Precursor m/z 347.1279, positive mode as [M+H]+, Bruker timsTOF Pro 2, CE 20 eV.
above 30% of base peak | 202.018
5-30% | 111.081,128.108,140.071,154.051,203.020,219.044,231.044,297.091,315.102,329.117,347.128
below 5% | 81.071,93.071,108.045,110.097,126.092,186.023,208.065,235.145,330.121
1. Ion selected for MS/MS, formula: C14H23N2O6S+
2. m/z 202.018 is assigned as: C7H8NO4S+
3. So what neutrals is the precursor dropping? H2O (water) to 329.117
4. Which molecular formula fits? C14H22N2O6S
5. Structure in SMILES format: COC(=O)c1cc(S(=O)(=O)NCC2(CCO)CCOC2)cn1C
